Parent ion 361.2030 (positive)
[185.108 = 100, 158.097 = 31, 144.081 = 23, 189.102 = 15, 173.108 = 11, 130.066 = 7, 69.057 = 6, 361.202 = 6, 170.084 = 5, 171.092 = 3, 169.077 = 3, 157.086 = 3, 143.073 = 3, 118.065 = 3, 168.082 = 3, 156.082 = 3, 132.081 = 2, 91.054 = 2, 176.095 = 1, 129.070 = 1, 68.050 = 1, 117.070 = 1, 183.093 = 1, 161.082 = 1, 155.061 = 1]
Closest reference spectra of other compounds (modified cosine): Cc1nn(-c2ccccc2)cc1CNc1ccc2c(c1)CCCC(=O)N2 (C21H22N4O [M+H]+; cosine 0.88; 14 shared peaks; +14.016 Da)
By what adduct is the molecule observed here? [M+H]+
Monoisotopic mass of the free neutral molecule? 360.1950
Write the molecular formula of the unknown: C22H24N4O
Fragment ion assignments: 189.102 C11H13N2O+; 185.108 C12H13N2+; 173.108 C11H13N2+; 170.084 C11H10N2+; 158.097 C11H12N+; 144.081 C10H10N+; 130.066 C9H8N+; 69.057 C4H7N+
Count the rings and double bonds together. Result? 13
Can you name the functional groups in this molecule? lactam, aniline nitrogen, benzene ring, pyrazole
Best-matching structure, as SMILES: Cc1cccc(-n2cc(CNc3ccc4c(c3)CCCC(=O)N4)c(C)n2)c1
Instrument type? Bruker timsTOF Pro 2
CE: 40 eV
CCS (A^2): 199.7
